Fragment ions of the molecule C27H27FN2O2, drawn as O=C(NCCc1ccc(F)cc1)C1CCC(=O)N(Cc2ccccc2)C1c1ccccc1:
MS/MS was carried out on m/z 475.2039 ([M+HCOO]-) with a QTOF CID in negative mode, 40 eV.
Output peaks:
<5%:
70.030 / 160.077 / 202.087 / 264.139 / 324.140
5-30%:
172.077 / 192.083 / 429.198
>30%:
112.040 / 234.094
